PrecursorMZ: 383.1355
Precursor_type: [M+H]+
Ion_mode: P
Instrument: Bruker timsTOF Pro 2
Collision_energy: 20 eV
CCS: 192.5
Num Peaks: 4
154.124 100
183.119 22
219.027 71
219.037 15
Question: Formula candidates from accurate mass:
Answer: C11H26Cl2F2N6S (-0.7 ppm), C18H23ClN2O5 (-3.5 ppm), C14H24ClF5N2S (+3.5 ppm), C14H27ClN4O2S2 (+4.8 ppm); 137 CHNOPSFCl formulas within 10 ppm
Question: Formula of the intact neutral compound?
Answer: C18H23ClN2O5
Question: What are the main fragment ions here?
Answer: 154.124 C9H16NO+
Question: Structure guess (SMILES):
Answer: C(=O)(O)COc1ccc(NC(=O)C2CCCCN2C(=O)CCC)cc1Cl
